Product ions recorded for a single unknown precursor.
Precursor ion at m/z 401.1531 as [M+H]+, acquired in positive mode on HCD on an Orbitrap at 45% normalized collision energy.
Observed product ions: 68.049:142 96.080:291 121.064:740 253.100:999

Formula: C21H24N2O4S
Smiles: COc1cccc(CC(=O)N2CC3CC2CC3NS(=O)(=O)c2ccccc2)c1
